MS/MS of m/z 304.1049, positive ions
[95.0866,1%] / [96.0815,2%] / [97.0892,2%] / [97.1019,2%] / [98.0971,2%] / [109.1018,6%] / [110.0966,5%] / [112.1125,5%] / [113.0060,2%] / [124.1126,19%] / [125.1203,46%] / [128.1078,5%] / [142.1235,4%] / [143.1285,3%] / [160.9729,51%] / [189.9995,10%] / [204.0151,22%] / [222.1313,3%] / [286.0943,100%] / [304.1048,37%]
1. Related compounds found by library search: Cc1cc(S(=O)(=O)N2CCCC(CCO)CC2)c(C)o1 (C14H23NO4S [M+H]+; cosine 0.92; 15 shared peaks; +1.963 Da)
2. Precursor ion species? [M+H]+
3. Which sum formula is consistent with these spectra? C13H21NO3S2
4. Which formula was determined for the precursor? C13H22NO3S2+
5. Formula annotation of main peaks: 286.0943 C13H20NO2S2+, 204.0151 C7H10NO2S2+, 160.9729 C5H5O2S2+, 125.1203 C8H15N+, 124.1126 C8H14N+
6. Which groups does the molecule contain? alcohol, sulfonamide, thiophene
7. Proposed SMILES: Cc1ccsc1S(=O)(=O)N1CCCC(CCO)CC1
8. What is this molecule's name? 2-{1-[(3-methylthiophen-2-yl)sulfonyl]azepan-4-yl}ethan-1-ol
9. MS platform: Bruker timsTOF Pro 2
10. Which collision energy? 20 eV
